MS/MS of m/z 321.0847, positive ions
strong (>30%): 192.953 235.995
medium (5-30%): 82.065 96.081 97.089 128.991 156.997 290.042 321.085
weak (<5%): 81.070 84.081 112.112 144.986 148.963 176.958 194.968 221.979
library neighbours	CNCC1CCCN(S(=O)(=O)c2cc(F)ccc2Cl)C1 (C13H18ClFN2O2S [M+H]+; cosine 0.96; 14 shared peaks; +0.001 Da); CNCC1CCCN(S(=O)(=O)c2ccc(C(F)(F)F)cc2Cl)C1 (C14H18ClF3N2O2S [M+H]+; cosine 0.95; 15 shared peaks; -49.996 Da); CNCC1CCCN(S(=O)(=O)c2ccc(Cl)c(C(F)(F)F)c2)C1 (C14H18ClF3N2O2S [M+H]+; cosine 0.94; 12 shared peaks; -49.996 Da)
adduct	[M+H]+
neutral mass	320.0762
formula	C13H18ClFN2O2S
rdbe	5
smiles	CNCC1CCCN(S(=O)(=O)c2cccc(Cl)c2F)C1
instrument	Bruker timsTOF Pro 2
collision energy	40 eV
ccs	168.3
